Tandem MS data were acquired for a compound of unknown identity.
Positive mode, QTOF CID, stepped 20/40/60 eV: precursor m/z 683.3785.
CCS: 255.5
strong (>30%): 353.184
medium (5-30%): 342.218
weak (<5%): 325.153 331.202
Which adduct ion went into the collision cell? [2M+Na]+. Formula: C19H26N2O3. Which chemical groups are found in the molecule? amide; methoxy; benzene ring. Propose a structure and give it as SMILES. COCC1(C(=O)NCc2cccc(NC(=O)C3CCC3)c2)CCC1.
